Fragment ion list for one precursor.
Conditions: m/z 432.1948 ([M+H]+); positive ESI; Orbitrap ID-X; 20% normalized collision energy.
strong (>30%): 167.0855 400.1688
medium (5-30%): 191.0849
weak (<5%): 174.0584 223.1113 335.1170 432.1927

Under [M+H]+, neutral M equals 432.1948 - 1.0073 = 431.1875 Da.
Mass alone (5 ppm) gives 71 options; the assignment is C22H29N3O4S, error -0.8 ppm, RDBE 10.
Working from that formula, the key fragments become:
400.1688 C21H26N3O3S+, loss of methanol (CH4O)
191.0849 C7H15N2O2S+, loss of C15H15NO2
167.0855 C13H11+, loss of C9H19N3O4S
Possible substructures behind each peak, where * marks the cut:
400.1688 *C1(CNC(=O)NC(c2ccccc2)c2ccccc2)CCN(S(C)(=O)=O)CC1
191.0849 *NCC1(*)CCN(S(C)(=O)=O)CC1
167.0855 *C(c1ccccc1)c1ccccc1
The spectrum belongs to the C22H29N3O4S compound COC1(CNC(=O)NC(c2ccccc2)c2ccccc2)CCN(S(C)(=O)=O)CC1.
